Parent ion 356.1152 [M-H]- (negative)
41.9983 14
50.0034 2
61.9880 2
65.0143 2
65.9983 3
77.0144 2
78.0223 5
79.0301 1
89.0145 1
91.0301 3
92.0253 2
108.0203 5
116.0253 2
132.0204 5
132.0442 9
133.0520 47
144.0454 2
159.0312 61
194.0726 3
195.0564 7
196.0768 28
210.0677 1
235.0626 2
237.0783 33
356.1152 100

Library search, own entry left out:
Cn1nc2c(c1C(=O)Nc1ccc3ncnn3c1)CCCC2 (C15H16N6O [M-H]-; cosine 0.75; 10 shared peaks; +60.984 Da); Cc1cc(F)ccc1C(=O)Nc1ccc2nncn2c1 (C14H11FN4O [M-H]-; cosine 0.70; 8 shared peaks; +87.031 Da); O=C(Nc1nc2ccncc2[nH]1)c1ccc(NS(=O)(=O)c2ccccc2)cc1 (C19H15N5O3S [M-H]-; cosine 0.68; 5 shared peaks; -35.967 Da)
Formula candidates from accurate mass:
C20H15N5O2 (-0.3 ppm), C14H20ClF4N3O (-1.8 ppm), C11H20F5NO6 (+3.9 ppm), C11H21ClF5N3O2 (-5.0 ppm); 37 CHNOPSFCl formulas within 5 ppm
Molecular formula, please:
C20H15N5O2
Annotated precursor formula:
C20H14N5O2-
Fragmentation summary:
237.0783 C13H9N4O-; 196.0768 C13H10NO-; 159.0312 C7H3N4O-; 133.0520 C6H5N4-; 132.0442 C6H4N4-; 41.9983 CNO-
Elucidated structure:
c12ccc(NC(=O)c3cccc(C(=O)Nc4ccccc4)c3)cn1cnn2
Which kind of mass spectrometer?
Orbitrap ID-X, MSn scans merged into one pseudo-MS2
Collision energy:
merged NCE 20/40/45/60
